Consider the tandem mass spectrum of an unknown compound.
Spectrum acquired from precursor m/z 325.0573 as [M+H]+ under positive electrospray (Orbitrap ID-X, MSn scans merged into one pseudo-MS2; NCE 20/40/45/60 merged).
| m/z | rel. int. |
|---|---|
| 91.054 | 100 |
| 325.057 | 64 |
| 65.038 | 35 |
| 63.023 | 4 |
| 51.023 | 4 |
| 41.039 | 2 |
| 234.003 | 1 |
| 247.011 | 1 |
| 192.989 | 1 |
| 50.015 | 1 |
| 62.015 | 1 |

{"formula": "C16H12N4S2", "smiles": "c1ccc(CNc2nc(-c3ccc4nsnc4c3)cs2)cc1"}
